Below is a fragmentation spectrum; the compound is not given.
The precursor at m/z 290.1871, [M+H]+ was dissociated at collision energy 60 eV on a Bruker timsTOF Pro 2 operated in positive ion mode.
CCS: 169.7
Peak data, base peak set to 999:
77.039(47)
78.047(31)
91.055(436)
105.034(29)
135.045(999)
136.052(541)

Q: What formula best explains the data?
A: C16H23N3O2
Q: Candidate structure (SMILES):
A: COc1cccc(CNC(C)Cn2cc(C)cn2)c1OC
